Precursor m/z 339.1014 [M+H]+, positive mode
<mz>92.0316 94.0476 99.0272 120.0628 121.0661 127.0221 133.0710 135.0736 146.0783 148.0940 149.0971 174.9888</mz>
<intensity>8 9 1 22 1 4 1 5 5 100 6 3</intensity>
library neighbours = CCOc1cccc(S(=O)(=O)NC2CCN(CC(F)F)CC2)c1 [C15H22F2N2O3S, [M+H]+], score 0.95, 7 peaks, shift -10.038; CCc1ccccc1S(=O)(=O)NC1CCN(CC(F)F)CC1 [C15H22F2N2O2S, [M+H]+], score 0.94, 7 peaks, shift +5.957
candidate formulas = C21H16F2S (+0.1 ppm), C13H20F2N2O2S2 (+2.1 ppm), C11H18N2O10 (-6.0 ppm), C12H20Cl2N4O3 (+8.5 ppm); 93 CHNOPSFCl formulas within 10 ppm
formula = C13H20F2N2O2S2
smiles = Cc1cc(S(=O)(=O)NC2CCN(CC(F)F)CC2)sc1C
instrument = Bruker timsTOF Pro 2
collision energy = 40 eV
ccs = 174.2
